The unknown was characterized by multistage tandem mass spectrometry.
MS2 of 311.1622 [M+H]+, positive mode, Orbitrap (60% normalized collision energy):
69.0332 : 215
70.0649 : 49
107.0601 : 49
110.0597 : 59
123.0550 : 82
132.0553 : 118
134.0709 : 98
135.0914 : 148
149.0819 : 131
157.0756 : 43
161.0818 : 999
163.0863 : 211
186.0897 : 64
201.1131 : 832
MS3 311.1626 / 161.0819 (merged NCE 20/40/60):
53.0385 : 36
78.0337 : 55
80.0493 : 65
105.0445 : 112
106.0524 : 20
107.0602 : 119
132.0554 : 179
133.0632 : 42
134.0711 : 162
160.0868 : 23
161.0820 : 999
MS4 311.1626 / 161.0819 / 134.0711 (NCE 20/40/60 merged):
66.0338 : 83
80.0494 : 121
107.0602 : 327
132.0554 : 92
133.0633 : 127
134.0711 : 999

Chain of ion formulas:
C16H19N6O+, minus C8H10N2O gives C8H9N4+, minus CHN gives C7H8N3+
formula	C16H18N6O
smiles	Cc1ccc(=O)n(CC2CN(c3ncnc4cc(C)[nH]c34)C2)n1
